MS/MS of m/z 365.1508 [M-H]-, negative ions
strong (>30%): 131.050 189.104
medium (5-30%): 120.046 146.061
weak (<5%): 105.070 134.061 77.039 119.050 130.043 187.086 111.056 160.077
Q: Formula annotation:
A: C21H22N2O4
Q: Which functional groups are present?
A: carboxylic acid; amide; benzene ring; piperazine
Q: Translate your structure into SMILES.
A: O=C(c1ccc(C(=O)O)cc1)N1CCN(C(=O)Cc2ccccc2C)CC1
Q: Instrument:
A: Bruker timsTOF Pro 2
Q: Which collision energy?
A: 40 eV
Q: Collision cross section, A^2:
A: 205.5
